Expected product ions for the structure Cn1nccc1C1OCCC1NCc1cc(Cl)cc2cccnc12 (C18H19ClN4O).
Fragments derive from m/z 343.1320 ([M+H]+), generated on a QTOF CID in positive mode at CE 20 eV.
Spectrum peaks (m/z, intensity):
**strong (over 30%)** 151.088, 176.027, 313.122, 325.122, 343.132
**medium (5 to 30%)** 95.061, 123.056, 123.093, 149.095, 193.053, 230.061, 231.068, 261.080, 308.096
**weak (up to 5%)** 164.026
CCS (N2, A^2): 176.0
